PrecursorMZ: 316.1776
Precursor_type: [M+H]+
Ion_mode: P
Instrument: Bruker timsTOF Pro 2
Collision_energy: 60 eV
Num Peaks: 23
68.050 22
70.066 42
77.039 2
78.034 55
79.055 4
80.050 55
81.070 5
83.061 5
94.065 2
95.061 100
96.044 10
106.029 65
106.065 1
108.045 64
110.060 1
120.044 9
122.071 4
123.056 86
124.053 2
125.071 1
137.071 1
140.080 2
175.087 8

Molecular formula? C16H21N5O2. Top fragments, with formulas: 123.056 C6H7N2O+; 108.045 C6H6NO+; 106.029 C6H4NO+; 95.061 C5H7N2+; 78.034 C5H4N+. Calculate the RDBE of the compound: 9. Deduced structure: Cc1cnn(CC(=O)NCc2ccncc2OC2CCNC2)c1.
